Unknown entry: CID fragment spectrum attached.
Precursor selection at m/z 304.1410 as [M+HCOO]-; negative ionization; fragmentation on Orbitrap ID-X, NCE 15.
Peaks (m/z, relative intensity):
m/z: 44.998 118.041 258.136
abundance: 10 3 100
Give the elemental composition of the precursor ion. C14H18N5O3-
Q: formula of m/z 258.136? C13H16N5O-
Formula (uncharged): C13H17N5O
Calc. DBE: 8
Detected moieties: amide, secondary amine, piperidine, imidazole, pyrimidine
Deduced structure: CC1NCCCC1NC(=O)c1cnc2nccn2c1
